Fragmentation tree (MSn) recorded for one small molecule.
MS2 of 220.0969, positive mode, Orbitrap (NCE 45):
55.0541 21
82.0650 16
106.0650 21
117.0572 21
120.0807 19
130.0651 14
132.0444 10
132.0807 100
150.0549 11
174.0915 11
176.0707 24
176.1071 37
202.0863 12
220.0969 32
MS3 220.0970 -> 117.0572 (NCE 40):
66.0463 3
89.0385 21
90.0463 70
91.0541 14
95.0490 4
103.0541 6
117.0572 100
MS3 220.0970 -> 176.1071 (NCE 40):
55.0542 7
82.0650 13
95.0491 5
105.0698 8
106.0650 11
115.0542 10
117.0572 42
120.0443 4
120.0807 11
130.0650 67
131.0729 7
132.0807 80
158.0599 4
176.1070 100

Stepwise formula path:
C12H14NO3+ -(C4H7O3)-> C8H7N+
C12H14NO3+ -(CO2)-> C11H14NO+
In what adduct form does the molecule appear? [M+H]+
Formula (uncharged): C12H13NO3
SMILES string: O=C(O)c1ccc(N2CCCCC2=O)cc1
Annotated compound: 4-(2-oxopiperidin-1-yl)benzoic acid
